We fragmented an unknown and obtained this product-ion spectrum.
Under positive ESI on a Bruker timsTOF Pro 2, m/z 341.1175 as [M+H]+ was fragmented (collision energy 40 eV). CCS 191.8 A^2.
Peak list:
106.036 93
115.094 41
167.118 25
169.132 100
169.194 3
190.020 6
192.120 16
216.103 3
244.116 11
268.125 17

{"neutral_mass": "340.1093", "precursor_ion": "C15H21N2O5S+", "fragments": "268.125 C13H20N2O2S+, 190.020 C9H6N2OS+", "formula": "C15H20N2O5S", "rdbe": "7", "groups": "carboxylic acid; amide; aniline nitrogen; sulfonamide; benzene ring", "smiles": "Cc1ccc(NC(=O)C(C)(C)C(=O)O)cc1N1CCCS1(=O)=O"}
